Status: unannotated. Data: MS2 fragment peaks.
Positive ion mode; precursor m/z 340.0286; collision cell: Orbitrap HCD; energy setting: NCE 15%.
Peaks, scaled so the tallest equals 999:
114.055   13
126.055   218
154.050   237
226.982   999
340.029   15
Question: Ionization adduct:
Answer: [M+H]+
Question: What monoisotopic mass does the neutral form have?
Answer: 339.0219
Question: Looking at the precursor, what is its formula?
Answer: C13H15BrN3O3+
Question: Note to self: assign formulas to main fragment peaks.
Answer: 226.982 C8H8BrN2O+, 154.050 C7H8NO3+, 126.055 C6H8NO2+
Question: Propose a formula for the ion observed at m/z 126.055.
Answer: C6H8NO2+
Question: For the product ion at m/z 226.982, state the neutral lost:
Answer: C5H7NO2
Question: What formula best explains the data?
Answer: C13H14BrN3O3
Question: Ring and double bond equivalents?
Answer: 8
Question: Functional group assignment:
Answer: amide, pyridine, aryl bromide
Question: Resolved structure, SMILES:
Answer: Cc1cc(COCC(=O)N(C)c2ccc(Br)cn2)no1
